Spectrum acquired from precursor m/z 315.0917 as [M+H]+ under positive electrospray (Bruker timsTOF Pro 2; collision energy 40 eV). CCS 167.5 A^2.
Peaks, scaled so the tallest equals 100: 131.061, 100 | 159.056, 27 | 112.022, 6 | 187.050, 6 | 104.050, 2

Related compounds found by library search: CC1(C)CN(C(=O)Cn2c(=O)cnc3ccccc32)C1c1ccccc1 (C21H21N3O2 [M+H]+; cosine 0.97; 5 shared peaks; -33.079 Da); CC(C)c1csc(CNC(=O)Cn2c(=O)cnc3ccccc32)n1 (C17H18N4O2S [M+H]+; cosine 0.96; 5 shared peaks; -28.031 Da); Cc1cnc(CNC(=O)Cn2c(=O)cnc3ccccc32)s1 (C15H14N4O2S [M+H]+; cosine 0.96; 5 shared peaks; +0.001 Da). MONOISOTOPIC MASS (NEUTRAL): 314.0837. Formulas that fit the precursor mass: C10H17F3N4S2 (-0.8 ppm), C15H14N4O2S (+2.2 ppm), C9H19ClN4O4S (+9.1 ppm); 66 CHNOPSFCl formulas within 10 ppm. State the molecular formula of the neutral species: C15H14N4O2S. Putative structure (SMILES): Cc1csc(CNC(=O)Cn2c(=O)cnc3ccccc32)n1.
